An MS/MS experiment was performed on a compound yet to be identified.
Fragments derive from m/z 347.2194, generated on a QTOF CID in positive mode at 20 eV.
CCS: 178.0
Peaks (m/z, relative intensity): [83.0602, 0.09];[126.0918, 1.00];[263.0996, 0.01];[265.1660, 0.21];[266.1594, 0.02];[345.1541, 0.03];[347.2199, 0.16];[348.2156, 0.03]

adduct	[M+H]+
neutral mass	346.2117
formula	C17H26N6O2
smiles	CCN1CCOC(CNC(=O)Cc2ccnn2C)C1c1nccn1C
name	N-{[(2S,3S)-4-ethyl-3-(1-methyl-1H-imidazol-2-yl)morpholin-2-yl]methyl}-2-(1-methyl-1H-pyrazol-5-yl)acetamide
